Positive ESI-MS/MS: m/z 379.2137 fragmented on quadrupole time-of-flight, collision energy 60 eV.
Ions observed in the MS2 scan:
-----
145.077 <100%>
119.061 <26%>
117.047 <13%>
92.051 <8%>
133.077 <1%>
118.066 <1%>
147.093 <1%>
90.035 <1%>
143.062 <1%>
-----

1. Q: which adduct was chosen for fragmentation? [M+H]+
2. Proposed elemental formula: C22H26N4O2
3. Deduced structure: COc1ccccc1NC(=O)C1CCN(Cc2cn3c(C)cccc3n2)CC1
